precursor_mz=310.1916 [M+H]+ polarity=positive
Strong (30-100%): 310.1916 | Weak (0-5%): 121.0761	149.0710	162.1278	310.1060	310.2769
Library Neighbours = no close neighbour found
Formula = C19H23N3O
Fragments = 162.1278 C11H16N+
Smiles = O=C(C1CCc2nc[nH]c2C1)N1CCC(Cc2ccccc2)C1
Instrument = Orbitrap ID-X
Collision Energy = NCE 20%
